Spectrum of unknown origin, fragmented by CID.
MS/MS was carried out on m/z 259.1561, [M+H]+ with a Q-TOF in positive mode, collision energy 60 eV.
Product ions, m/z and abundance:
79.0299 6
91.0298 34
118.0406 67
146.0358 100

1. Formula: C14H18N4O
2. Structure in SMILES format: CC(C)C1CCCN1C(=O)c1cnn2cccnc12
